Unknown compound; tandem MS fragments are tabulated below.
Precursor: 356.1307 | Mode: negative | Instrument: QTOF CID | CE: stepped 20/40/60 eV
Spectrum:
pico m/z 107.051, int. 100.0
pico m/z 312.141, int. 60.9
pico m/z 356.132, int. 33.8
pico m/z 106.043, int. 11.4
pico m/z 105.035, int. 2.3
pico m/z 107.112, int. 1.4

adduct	[M-H]-
precursor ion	C20H19FNO4-
neutral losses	CO2 (carbon dioxide) to 312.141
formula	C20H20FNO4
rdbe	11
smiles	Cc1ccc(OC2CCN(C(=O)c3ccc(C(=O)O)cc3F)CC2)cc1
